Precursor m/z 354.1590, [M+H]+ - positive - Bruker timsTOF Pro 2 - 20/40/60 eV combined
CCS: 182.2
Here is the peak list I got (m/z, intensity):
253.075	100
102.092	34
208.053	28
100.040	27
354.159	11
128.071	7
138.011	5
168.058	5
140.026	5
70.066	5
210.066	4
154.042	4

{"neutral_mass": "353.1506", "precursor_ion": "C17H25ClN3O3+", "fragments": "253.075 C12H14ClN2O2+; 208.053 C11H11ClNO+; 128.071 C6H10NO2+; 102.092 C5H12NO+; 100.040 C4H6NO2+", "diagnostic_ions": "70.066 = pyrrolinium (proline/pyrrolidine immonium)", "formula": "C17H24ClN3O3", "rdbe": "7", "groups": "methoxy; aniline nitrogen; urea; benzene ring; morpholine; pyrrolidine; aryl chloride", "smiles": "COC1CCN(C(=O)NCC2CN(c3ccc(Cl)cc3)CCO2)C1"}
